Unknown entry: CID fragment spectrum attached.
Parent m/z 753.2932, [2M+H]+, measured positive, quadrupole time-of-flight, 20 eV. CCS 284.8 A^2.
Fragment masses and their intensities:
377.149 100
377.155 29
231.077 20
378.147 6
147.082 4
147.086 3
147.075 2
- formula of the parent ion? C44H41N4O8+
- Annotated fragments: 377.149 C22H21N2O4+, 231.077 C12H11N2O3+, 147.082 C10H11O+
- Molecular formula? C22H20N2O4
- Number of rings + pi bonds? 14
- Substructure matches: amide; benzene ring; furan
- Which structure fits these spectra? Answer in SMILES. Cc1cccc2c1OCCC2NC(=O)c1ccc(NC(=O)c2ccco2)cc1
